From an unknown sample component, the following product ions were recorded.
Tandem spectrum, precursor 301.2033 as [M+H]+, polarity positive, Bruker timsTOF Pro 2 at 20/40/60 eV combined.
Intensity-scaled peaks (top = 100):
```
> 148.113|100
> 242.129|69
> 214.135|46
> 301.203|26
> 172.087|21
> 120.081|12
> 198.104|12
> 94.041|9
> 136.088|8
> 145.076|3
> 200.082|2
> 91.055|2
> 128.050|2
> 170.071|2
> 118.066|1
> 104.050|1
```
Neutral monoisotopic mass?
300.1950
Formula, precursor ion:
C17H25N4O+
What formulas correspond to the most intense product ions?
242.129 C14H16N3O+, 214.135 C13H16N3+, 148.113 C10H14N+
Which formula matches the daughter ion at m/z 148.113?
C10H14N+
Mass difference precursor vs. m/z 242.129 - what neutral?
C3H9N
What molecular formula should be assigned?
C17H24N4O
Rings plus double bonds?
8
Does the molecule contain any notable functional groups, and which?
amide; tertiary amine; benzene ring; pyrazole
Molecular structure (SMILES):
CC(C)c1cc(NC(=O)C(c2ccccc2)N(C)CC)[nH]n1
Record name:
2-[ethyl(methyl)amino]-2-phenyl-N-[3-(propan-2-yl)-1H-pyrazol-5-yl]acetamide
